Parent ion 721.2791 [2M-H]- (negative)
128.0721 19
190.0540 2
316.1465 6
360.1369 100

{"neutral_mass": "361.1438", "formula": "C18H20FN3O4", "smiles": "C1CCC(C(=O)O)N(C(=O)CCc2nc(-c3ccc(C)c(F)c3)no2)C1", "instrument": "Bruker timsTOF Pro 2", "collision_energy": "20/40/60 eV combined", "ccs": "252.6"}
